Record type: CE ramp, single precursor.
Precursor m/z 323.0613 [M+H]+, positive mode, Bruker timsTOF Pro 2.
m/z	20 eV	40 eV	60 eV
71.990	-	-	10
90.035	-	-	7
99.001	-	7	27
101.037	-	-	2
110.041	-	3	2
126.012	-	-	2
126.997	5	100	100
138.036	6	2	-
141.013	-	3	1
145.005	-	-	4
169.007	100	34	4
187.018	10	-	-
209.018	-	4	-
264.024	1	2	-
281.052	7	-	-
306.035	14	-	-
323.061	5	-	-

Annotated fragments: 306.035 C13H9FN3O3S+; 169.007 C6H5N2O2S+; 99.001 C3H3N2S+
Predicted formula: C13H11FN4O3S
SMILES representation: CC(=O)Nc1nc(C(=O)Nc2ccc(F)c(C(N)=O)c2)cs1
Name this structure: N-(3-carbamoyl-4-fluorophenyl)-2-acetamido-1,3-thiazole-4-carboxamide
